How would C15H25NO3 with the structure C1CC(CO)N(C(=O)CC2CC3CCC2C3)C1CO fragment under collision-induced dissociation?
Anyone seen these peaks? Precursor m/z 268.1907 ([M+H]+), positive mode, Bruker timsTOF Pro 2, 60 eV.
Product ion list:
#m/z (Th)|Height|Ion
132.102|18.7|C6H14NO2+
114.092|17.4|C6H12NO+
109.101|27.2|C8H13+
96.081|13.4|C6H10N+
95.086|100.0|C7H11+
93.070|16.1|C7H9+
91.055|6.5|C7H7+
81.071|24.3|C6H9+
79.055|23.4|C6H7+
77.039|20.8|C6H5+
67.055|73.2|C5H7+
65.040|11.2|C5H5+
